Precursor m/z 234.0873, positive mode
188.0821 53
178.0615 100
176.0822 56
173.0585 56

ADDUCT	[M+H-H2O]+
FORMULA	C11H13N3O4
SMILES	COc1ccc2ncc(=O)n(C(CO)CO)c2n1
NAME	beta-lactamase-IN-1
INSTRUMENT	Orbitrap ID-X
COLLISION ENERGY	NCE 45%
